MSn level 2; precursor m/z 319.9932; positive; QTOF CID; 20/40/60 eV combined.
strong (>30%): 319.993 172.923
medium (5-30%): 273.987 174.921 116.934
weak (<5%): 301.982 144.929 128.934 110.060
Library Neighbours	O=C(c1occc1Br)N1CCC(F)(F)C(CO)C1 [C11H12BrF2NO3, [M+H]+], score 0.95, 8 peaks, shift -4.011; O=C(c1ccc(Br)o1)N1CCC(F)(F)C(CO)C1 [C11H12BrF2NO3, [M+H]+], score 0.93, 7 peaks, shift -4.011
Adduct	[M+H]+
Formula	C11H11BrFNO4
Fragments	273.987 C10H10BrFNO2+, 172.923 C5H2BrO2+, 116.934 C3H2Br+
Neutral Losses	CH2O2 (formic acid (or H2O + CO)) to 273.987
Smiles	C(=O)(c1occc1Br)N1CCC(CF)(C(=O)O)C1
